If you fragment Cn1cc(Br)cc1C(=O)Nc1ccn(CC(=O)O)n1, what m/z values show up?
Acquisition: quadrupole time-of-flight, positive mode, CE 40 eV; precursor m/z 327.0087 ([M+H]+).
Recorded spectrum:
ABUNDANT (>30%) at m/z 81.0579 / 122.0355 / 159.9767 / 185.9555.
LESS ABUNDANT (5-30%) at m/z 80.0500 / 157.9608 / 308.9974.
LOW ABUNDANCE (<5%) at m/z 130.9496.
CCS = 168.1
